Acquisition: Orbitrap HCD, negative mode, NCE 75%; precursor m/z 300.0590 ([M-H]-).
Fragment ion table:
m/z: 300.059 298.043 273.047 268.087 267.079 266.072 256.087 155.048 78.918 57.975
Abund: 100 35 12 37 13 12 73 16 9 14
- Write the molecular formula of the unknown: C18H11N3S
- Which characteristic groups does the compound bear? nitrile; benzene ring; pyridine; imidazole
- Structure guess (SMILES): N#Cc1c(-c2ccccc2)cc(=S)n2c1[nH]c1ccccc12
